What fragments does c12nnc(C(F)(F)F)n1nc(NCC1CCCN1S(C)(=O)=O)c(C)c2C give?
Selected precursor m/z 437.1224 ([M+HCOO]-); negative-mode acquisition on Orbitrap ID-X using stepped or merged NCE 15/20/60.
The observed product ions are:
peaks = [(188.0434, 35), (190.0591, 4), (201.0386, 6), (214.0465, 4), (215.0543, 65), (217.0698, 3), (313.1391, 37), (391.1170, 100)]
